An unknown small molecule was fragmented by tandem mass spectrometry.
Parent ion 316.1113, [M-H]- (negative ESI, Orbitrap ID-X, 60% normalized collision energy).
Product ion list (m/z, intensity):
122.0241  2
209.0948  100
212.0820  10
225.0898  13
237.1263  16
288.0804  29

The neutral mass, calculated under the [M-H]- assumption, is 316.1113 + 1.0073 = 317.1186 Da.
Within 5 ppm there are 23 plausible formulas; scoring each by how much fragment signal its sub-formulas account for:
C11H19F4N3OS +0.3 ppm, 72%
C8H23N5O4S2 -1.8 ppm, 72%
C16H16FN3O3 +3.2 ppm, 83%
C16H19N3O2S -3.9 ppm, 100%
C14H13F2N7 -4.6 ppm, 76%
Selected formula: C16H19N3O2S (error -3.9 ppm, RDBE 9).
Formulas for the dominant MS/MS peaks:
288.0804 C14H14N3O2S-, loss of ethylene (C2H4)
237.1263 C15H15N3-, loss of CH3O2S
209.0948 C13H11N3-, loss of C3H7O2S
Putative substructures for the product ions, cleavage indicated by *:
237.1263 *c1ccc(Nc2cc(C3CCC3)nc(C)n2)cc1
Identified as c1(S(C)(=O)=O)ccc(Nc2cc(C3CCC3)nc(C)n2)cc1 (molecular formula C16H19N3O2S).
